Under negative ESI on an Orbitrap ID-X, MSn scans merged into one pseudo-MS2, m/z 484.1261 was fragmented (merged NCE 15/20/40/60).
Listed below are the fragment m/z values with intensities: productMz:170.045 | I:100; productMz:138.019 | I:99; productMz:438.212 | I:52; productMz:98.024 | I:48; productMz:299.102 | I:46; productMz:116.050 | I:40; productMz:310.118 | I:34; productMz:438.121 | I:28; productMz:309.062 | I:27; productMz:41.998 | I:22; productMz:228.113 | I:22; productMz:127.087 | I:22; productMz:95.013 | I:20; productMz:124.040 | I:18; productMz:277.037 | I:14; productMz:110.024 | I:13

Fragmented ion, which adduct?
[M+HCOO]-
What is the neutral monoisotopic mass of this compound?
439.1299
Any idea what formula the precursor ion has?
C24H23ClN3O6-
What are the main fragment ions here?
438.121 C23H21ClN3O4-; 309.062 C14H14ClN2O4-; 170.045 C7H8NO4-; 116.050 C8H6N-; 98.024 C4H4NO2-
Label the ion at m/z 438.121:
C23H21ClN3O4-
Characteristic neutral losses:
CH2O2 (formic acid from the adduct) to 438.121
Substructure-indicative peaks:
41.998 = cyanate
Based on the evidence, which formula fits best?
C23H22ClN3O4
Total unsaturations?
14
Class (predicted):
Peptidomimetics / Hybrid peptides
functional_groups:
ester; amide; lactam; methoxy; benzene ring; indole; aryl chloride
Canonical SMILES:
COC(=O)C(Cc1c[nH]c2ccccc12)NC(=O)C1CC(=O)N(c2ccccc2Cl)C1
